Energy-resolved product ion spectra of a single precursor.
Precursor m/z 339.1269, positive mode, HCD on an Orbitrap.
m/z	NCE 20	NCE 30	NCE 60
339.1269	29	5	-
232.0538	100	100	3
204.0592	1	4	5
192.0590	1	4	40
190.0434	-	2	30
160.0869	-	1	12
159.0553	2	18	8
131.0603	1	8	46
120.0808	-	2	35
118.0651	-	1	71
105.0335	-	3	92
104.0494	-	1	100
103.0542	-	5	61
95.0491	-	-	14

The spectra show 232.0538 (C11H10N3OS+) as the strongest signal at low energy, with 104.0494 (C7H6N+) taking its place at high energy.
Adduct	[M+H]+
Fragments	232.0538 C11H10N3OS+; 192.0590 C9H10N3S+; 190.0434 C9H8N3S+; 160.0869 C9H10N3+; 120.0808 C8H10N+; 118.0651 C8H8N+; 105.0335 C7H5O+; 104.0494 C7H6N+
Formula	C18H18N4OS
Smiles	Cc1ccc(NC(=O)CSc2nnc(-c3ccccc3)n2C)cc1
